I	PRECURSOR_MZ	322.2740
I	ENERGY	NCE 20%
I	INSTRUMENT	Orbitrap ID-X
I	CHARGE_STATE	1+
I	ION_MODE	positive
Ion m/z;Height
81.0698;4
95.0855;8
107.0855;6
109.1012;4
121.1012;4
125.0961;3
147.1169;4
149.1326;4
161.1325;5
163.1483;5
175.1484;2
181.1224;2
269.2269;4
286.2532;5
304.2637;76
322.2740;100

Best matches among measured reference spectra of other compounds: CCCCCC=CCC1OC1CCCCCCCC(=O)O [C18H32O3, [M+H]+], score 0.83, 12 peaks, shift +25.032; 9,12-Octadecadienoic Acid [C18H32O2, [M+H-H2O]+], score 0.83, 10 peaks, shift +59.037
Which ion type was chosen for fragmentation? [M+H]+
Formulas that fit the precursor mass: C20H35NO2 (-0.2 ppm), C13H35N7S (-2.3 ppm), C13H32FN7O (+4.6 ppm); 5 CHNOPSFCl formulas within 5 ppm
Neutral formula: C20H35NO2
What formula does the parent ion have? C20H36NO2+
Key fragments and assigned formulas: 304.2637 C20H34NO+, 107.0855 C8H11+, 95.0855 C7H11+
Identify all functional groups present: alcohol; primary amine
Compound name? rosiptor
Best-matching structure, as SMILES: C=C1CCC2C(CN)C(C3(C)CCC(O)CC3CO)CCC12C
